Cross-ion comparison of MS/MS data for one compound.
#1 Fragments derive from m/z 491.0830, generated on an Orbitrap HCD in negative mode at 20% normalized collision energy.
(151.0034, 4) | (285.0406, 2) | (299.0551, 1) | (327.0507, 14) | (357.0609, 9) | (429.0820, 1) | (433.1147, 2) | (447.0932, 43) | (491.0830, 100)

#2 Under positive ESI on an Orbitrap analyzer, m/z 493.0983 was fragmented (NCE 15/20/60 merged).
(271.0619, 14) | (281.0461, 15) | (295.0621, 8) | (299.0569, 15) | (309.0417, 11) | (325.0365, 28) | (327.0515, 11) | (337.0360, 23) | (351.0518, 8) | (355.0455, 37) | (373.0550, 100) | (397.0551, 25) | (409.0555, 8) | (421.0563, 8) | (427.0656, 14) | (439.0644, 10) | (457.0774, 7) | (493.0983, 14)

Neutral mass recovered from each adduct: 492.0903 from 491.0830 as [M-H]-; 492.0910 from 493.0983 as [M+H]+.
1. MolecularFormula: C22H20O13
2. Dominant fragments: from the [M-H]- precursor, 447.0932 C21H19O11-; 357.0609 C18H13O8-; 327.0507 C17H11O7-; 151.0034 C7H3O4-
3. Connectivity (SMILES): Cc1c(C(=O)O)c(O)cc2c1C(=O)c1c(O)c(C3OC(CO)C(O)C(O)C3O)c(O)c(O)c1C2=O
4. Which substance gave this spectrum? Carminic acid
